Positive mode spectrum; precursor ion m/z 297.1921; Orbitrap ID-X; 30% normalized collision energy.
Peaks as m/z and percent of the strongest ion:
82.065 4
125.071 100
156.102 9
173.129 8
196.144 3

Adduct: [M+H]+
Neutral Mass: 296.1848
Precursor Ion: C14H25N4O3+
Fragments: 173.129 C8H17N2O2+, 156.102 C8H14NO2+, 125.071 C6H9N2O+
Formula: C14H24N4O3
Rdbe: 5
Groups: amide; piperidine; pyrazole
Smiles: CON1CCC(CC(=O)NC(C)c2nn(C)cc2O)CC1
